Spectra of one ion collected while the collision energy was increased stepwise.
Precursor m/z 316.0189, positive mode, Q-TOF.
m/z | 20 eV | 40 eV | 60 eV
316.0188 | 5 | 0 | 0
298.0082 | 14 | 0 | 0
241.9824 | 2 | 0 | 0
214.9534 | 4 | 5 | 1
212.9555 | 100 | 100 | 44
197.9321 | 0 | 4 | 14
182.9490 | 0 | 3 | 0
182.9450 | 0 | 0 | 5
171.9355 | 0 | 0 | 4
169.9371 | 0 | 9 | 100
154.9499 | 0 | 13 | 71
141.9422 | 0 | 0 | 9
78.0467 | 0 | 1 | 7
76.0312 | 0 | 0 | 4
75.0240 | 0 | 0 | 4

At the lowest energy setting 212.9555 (C8H6BrO2+) is the base peak; at the highest, 169.9371 (C6H3BrO+) is.
Which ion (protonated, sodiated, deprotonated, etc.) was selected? [M+H]+
Top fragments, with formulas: 298.0082 C12H13BrNO3+, 212.9555 C8H6BrO2+, 197.9321 C7H3BrO2+, 169.9371 C6H3BrO+, 154.9499 C6H4Br+
Give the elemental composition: C12H14BrNO4
Q: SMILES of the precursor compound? COc1cc(Br)ccc1C(=O)NCC(C)C(=O)O
